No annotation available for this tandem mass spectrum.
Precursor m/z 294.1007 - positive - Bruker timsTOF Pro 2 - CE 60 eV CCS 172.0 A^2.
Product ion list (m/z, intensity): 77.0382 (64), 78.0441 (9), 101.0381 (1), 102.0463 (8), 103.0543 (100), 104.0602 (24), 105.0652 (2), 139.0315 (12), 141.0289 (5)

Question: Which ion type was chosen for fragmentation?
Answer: [M+H]+
Question: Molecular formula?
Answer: C14H16ClN3O2
Question: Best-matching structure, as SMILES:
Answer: Cc1noc(CCC(=O)NC(C)c2ccc(Cl)cc2)n1
Question: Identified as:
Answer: N-[(1R)-1-(4-chlorophenyl)ethyl]-3-(3-methyl-1,2,4-oxadiazol-5-yl)propanamide
